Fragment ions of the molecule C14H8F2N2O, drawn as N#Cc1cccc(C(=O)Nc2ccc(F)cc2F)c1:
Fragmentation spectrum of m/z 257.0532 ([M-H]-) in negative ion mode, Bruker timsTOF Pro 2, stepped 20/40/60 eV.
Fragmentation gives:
87.011 4 C6HN-
89.003 4
102.035 3 C7H4N-
116.015 3 C7H2NO-
136.021 10 C7H3FNO-
138.035 4
166.030 8
186.036 3
189.046 6 C13H5N2-
209.052 12 C13H6FN2-
211.031 2
217.040 13 C14H5N2O-
237.047 100 C14H6FN2O-
CCS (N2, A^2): 153.2
